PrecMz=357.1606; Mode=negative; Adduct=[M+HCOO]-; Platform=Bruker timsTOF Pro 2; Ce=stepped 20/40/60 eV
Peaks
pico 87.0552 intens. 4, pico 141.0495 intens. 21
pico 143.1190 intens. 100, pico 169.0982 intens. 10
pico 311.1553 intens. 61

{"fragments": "311.1553 C14H23N4O2S-, 169.0982 C8H13N2O2-, 143.1190 C7H15N2O-, 141.0495 C6H9N2S-, 87.0552 C3H7N2O-", "neutral_losses": "CH2O2 (formic acid from the adduct) to 311.1553", "formula": "C14H24N4O2S", "groups": "amide, urea, thiazole", "smiles": "Cc1nc(C(C)NC(=O)NC(C)C(=O)NC(C)(C)C)cs1"}
